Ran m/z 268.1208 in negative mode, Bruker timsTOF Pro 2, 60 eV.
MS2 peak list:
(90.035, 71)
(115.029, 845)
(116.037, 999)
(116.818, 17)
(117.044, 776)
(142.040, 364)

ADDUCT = [M-H]-
FORMULA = C14H15N5O
SMILES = c1(CNC(=O)c2ccc3[nH]cnc3c2)cnn(C)c1C
